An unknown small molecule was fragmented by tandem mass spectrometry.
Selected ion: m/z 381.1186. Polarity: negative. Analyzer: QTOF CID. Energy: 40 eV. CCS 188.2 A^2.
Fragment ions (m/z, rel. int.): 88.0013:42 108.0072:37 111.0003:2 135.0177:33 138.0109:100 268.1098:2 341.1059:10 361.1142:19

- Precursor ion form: [M-H]-
- Neutral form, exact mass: 382.1253
- Write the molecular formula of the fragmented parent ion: C17H16F3N4O3-
- What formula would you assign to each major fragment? 361.1142 C17H15F2N4O3-; 138.0109 C5HFN3O-; 135.0177 C4H2F3N2-
- Peak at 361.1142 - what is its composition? C17H15F2N4O3-
- Which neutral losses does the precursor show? FH (hydrogen fluoride) to 361.1142
- Assigned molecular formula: C17H17F3N4O3
- What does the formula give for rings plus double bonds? 10
- Structural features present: amide; benzene ring; morpholine; pyrazole; trifluoromethyl
- Assigned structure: Cc1ccc(NC(=O)c2[nH]ncc2C(F)(F)F)cc1C(=O)N1CCOCC1
- So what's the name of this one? N-[4-methyl-3-(morpholine-4-carbonyl)phenyl]-4-(trifluoromethyl)-1H-pyrazole-5-carboxamide
